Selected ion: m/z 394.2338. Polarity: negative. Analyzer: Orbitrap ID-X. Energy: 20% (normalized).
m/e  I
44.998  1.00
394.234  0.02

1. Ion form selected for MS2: [M+HCOO]-
2. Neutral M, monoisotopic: 349.2365
3. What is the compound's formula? C19H31N3O3
4. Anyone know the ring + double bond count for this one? 6
5. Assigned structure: CC(C)(CNC(=O)NC1CCN(C(=O)C2CC2)CC1)C1=CCOCC1
